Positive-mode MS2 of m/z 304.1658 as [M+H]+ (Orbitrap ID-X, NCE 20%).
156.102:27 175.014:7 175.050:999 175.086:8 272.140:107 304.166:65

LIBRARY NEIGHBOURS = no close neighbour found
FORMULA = C16H21N3O3
FRAGMENTS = 272.140 C15H18N3O2+; 175.050 C9H7N2O2+
GROUPS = amide, methoxy, pyridine, piperidine, pyrazole
SMILES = COc1ccc2c(C(=O)N3CCCC(C)(OC)C3)cnn2c1
